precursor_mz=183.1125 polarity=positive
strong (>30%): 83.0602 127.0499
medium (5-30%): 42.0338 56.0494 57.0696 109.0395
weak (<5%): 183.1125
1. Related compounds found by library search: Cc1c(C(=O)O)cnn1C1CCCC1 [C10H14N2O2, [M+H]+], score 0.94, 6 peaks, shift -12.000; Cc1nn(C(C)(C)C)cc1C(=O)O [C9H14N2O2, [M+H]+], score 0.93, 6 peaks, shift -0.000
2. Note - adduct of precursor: [M+H]+
3. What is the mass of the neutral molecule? 182.1055
4. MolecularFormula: C9H14N2O2
5. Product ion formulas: 127.0499 C5H7N2O2+, 83.0602 C4H7N2+, 57.0696 C4H9+
6. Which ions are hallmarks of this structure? 57.0696 = butyl cation
7. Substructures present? carboxylic acid; pyrazole
8. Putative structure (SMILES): Cc1c(C(=O)O)cnn1C(C)(C)C
9. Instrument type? Orbitrap ID-X, MSn scans merged into one pseudo-MS2
10. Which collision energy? stepped or merged NCE 15/20/40/60
